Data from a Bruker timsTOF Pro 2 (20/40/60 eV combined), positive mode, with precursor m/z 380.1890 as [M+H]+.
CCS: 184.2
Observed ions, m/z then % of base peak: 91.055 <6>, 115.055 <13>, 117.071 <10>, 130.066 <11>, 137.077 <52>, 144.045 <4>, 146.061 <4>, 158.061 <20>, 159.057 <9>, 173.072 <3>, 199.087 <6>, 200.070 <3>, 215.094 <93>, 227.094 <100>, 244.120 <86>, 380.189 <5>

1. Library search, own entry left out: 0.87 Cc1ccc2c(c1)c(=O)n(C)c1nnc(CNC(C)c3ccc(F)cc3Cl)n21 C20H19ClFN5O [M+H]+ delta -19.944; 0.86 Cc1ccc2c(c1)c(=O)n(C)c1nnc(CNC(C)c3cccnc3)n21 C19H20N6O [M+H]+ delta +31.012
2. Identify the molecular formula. C21H22FN5O
3. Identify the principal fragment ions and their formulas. 244.120 C12H14N5O+; 227.094 C12H11N4O+; 215.094 C11H11N4O+
4. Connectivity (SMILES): Fc1cc(C(C)NCc2nnc3n(C)c(=O)c4cc(C)ccc4n23)ccc1C
